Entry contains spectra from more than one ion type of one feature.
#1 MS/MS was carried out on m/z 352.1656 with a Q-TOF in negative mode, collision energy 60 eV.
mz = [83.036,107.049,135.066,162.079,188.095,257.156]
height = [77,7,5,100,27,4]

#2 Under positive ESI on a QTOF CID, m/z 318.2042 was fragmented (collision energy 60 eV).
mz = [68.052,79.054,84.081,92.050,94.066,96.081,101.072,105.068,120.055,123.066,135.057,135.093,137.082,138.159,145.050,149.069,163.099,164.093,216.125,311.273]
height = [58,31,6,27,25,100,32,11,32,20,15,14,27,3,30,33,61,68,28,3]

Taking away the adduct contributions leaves 317.1962 from 352.1656 as [M+Cl]-, 317.1969 from 318.2042 as [M+H]+.
FORMULA	C15H23N7O
FRAGMENTS	from the [M+H]+ precursor, 164.093 C7H10N5+, 101.072 C4H9N2O+, 96.081 C6H10N+, 79.054 C6H7+, 68.052 C4H6N+
SMILES	C1CN(CC(=O)NC)CCC1Nc1cc(CC)nc2ncnn12
